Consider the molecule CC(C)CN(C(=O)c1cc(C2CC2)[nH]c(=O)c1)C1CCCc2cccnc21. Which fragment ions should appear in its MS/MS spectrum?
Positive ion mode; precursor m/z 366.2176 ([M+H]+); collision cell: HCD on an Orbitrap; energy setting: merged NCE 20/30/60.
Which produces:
132.0804 = 100 C9H10N+ | 117.0570 = 20 C8H7N+ | 235.1442 = 19 C13H19N2O2+ | 130.0648 = 6 C9H8N+ | 366.2174 = 3 C22H28N3O2+
115.0541 = 2 C9H7+ | 179.0815 = 2 C9H11N2O2+
